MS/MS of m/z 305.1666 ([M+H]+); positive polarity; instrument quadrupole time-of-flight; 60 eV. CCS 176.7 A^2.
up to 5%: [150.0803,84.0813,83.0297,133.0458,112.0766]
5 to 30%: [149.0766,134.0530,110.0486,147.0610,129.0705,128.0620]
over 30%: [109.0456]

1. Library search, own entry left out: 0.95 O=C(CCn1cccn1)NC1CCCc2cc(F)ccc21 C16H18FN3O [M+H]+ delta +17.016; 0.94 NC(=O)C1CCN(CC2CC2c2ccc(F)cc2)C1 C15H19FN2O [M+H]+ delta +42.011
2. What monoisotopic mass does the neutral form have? 304.1587
3. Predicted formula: C17H21FN2O2
4. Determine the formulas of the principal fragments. 149.0766 C10H10F+, 134.0530 C9H7F+, 109.0456 C7H6F+
5. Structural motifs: amide; lactam; benzene ring; aryl fluoride
6. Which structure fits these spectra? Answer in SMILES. CN1C(=O)CCCC1C(=O)NC1CCCc2cc(F)ccc21
